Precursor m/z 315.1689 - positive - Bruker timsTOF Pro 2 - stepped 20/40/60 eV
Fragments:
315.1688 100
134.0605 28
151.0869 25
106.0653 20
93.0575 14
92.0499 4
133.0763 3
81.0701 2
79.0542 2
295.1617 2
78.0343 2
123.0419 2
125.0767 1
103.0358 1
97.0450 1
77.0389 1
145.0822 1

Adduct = [M+H]+
Formula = C16H21F3N2O
Smiles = O=C(CCc1cccnc1)NC1CCCCC1CC(F)(F)F
